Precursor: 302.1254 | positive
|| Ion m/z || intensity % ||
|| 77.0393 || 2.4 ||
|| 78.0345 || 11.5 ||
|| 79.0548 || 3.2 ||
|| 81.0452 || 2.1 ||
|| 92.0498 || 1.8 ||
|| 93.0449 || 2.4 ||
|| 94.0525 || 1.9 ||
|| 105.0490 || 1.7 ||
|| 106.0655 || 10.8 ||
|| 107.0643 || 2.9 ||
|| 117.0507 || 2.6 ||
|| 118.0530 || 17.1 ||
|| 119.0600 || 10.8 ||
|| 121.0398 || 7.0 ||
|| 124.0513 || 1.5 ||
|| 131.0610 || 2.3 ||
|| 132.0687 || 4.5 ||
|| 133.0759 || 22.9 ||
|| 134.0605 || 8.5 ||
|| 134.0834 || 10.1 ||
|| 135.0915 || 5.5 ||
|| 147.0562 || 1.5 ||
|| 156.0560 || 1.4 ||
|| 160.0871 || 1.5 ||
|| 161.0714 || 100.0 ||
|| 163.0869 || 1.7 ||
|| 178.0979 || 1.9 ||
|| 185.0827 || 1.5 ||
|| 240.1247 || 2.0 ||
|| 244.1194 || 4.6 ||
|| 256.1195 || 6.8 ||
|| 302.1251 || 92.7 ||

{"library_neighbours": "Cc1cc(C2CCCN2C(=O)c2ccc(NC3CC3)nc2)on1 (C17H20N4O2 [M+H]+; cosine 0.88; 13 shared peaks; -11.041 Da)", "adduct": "[M+H]+", "candidate_formulas": "C14H15N5O3 (+2.1 ppm), C10H23NO7S (-4.6 ppm), C9H15F4N5O2 (+6.4 ppm), C9H21FN3O5P (-7.2 ppm), C9H21F2N5S2 (-8.4 ppm); 33 CHNOPSFCl formulas within 10 ppm", "formula": "C14H15N5O3", "smiles": "O=C(O)Cn1cc(NC(=O)c2ccc(NC3CC3)nc2)cn1", "instrument": "Bruker timsTOF Pro 2", "collision_energy": "stepped 20/40/60 eV", "ccs": "168.2"}
